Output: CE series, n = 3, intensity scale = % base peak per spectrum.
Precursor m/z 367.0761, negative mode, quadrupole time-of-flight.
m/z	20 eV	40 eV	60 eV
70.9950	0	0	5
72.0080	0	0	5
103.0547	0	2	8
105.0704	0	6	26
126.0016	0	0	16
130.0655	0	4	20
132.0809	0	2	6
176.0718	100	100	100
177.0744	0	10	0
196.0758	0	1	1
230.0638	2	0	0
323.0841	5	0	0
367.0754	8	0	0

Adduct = [M-H]-
Fragments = 176.0718 C10H10NO2-; 130.0655 C9H8N-; 126.0016 C5H4NOS-; 105.0704 C8H9-
Formula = C19H16N2O4S
Name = 2-{2-[2-(furan-3-yl)-1,3-thiazol-4-yl]acetyl}-1,2,3,4-tetrahydroisoquinoline-3-carboxylic acid
Smiles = O=C(O)C1Cc2ccccc2CN1C(=O)Cc1csc(-c2ccoc2)n1
